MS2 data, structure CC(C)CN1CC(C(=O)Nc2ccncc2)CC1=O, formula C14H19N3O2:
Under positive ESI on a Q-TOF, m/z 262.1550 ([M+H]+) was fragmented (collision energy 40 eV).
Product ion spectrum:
+++ (> 30 %): 95.0606 [C5H7N2+], 149.0713 [C8H9N2O+], 96.0447 [C5H6NO+]
++ (5–30 %): 177.0662 [C9H9N2O2+], 84.0448 [C4H6NO+]
+ (≤ 5 %): 107.0604 [C6H7N2+], 121.0402 [C6H5N2O+], 86.0969 [C5H12N+], 189.0659 [C10H9N2O2+], 78.0335 [C5H4N+]
CCS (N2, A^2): 166.6
